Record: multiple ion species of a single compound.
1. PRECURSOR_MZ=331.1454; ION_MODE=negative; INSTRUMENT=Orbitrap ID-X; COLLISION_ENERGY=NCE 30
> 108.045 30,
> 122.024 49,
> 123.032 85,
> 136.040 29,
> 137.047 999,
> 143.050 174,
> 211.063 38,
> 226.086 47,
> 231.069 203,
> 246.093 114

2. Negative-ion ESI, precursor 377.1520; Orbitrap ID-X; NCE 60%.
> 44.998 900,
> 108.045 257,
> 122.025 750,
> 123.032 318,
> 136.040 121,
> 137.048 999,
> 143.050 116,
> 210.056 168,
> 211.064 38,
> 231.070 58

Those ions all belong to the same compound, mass 332.1527 from 331.1454 as [M-H]-; 332.1538 from 377.1520 as [M+HCOO]-.
formula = C18H21FN2O3
fragments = from the [M-H]- precursor, 226.086 C14H12NO2-; 211.063 C13H9NO2-; 137.047 C7H7NO2-; 123.032 C6H5NO2-; 122.024 C6H4NO2-
smiles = Cc1cc(=O)c(OCc2ccccc2F)cn1CC(=O)NC(C)C
